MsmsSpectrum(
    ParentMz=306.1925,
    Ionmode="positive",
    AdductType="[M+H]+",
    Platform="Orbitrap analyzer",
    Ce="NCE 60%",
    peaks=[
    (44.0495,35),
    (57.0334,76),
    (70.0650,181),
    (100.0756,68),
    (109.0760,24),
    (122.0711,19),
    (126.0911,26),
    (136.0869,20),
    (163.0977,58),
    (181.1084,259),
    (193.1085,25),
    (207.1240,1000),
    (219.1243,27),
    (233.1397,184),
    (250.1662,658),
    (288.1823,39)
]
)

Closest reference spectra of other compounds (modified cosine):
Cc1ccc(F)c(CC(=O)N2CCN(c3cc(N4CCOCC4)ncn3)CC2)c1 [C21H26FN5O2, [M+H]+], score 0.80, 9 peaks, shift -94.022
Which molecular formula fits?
C15H23N5O2
Give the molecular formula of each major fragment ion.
250.1662 C12H20N5O+; 233.1397 C12H17N4O+; 207.1240 C10H15N4O+; 181.1084 C8H13N4O+; 163.0977 C8H11N4+; 100.0756 C5H10NO+; 70.0650 C4H8N+; 57.0334 C3H5O+
Which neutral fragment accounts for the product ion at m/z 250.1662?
C3H4O
Structure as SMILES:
c1c(N2CCOCC2)cnnc1N1CCN(C(=O)CC)CC1
